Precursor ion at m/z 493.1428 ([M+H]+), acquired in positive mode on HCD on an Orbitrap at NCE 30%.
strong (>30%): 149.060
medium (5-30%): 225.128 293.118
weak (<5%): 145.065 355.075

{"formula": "C26H24N2O6S", "precursor_ion": "C26H25N2O6S+", "fragments": "293.118 C19H17O3+, 225.128 C16H17O+, 149.060 C9H9O2+", "rdbe": "16", "smiles": "COC(=O)c1sc(N2C(=O)C(=O)C(=C(O)c3ccc(OC)c(C)c3)C2c2ccc(C)cc2)nc1C"}
